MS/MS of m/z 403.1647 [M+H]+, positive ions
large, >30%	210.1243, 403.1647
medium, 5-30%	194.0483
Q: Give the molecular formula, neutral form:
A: C19H23ClN6O2
Q: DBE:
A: 11
Q: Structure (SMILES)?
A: Clc1ccc(-c2nnc(CN3CCC(C4(C)NC(=O)NC4=O)CC3)n2C)cc1
Q: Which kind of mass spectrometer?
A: Bruker timsTOF Pro 2
Q: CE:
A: 20 eV
Q: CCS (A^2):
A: 202.7
